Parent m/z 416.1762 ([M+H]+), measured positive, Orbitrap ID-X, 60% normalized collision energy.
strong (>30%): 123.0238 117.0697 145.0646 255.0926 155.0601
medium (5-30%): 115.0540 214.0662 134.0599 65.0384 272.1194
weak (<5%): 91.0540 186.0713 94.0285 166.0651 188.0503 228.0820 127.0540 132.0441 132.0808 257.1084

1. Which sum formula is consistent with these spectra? C25H22FN3O2
2. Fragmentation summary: 272.1194 C15H15FN3O+; 255.0926 C15H12FN2O+; 214.0662 C13H9FNO+; 155.0601 C10H7N2+; 145.0646 C10H9O+; 123.0238 C7H4FO+; 117.0697 C9H9+; 115.0540 C9H7+
3. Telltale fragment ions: 91.0540 = benzyl/tropylium
4. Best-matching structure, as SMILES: c1cccc(C2CC2C(=O)NN=C(C)c2cccc(NC(=O)c3ccccc3F)c2)c1
5. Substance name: 2-fluoro-N-(3-{N-[(2-phenylcyclopropyl)carbonyl]ethanehydrazonoyl}phenyl)benzamide
